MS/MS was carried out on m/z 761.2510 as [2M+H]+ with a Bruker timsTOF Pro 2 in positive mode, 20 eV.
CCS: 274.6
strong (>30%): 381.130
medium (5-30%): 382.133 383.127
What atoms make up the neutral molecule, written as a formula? C18H19ClF2N4O
